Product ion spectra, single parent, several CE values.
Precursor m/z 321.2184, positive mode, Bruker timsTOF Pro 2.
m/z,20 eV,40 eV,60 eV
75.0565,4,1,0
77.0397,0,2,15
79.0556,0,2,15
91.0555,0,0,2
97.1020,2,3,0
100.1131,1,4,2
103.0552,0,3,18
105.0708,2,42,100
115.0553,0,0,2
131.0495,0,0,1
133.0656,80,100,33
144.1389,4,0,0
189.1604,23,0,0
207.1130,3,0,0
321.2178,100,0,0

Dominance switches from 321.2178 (C18H29N2O3+) to 105.0708 (C8H9+) across the collision energy range.
Q: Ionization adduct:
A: [M+H]+
Q: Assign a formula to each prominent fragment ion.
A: 189.1604 C9H21N2O2+; 133.0656 C9H9O+; 105.0708 C8H9+; 103.0552 C8H7+; 79.0556 C6H7+; 77.0397 C6H5+
Q: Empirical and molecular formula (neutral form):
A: C18H28N2O3
Q: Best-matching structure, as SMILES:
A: CC(C)(C)C(CCO)NCC(=O)NC1CCOc2ccccc21
